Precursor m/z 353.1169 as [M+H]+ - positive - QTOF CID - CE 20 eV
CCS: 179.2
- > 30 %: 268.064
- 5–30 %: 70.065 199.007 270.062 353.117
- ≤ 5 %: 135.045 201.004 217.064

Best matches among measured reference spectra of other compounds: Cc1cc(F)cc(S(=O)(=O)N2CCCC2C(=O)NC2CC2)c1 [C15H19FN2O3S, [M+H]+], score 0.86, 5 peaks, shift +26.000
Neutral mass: 352.1093
Elemental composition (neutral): C16H20N2O5S
Assign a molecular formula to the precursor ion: C16H21N2O5S+
Rings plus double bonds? 8
Any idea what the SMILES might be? C=CCNC(=O)C1CCCN1S(=O)(=O)c1ccc2c(c1)OCCO2
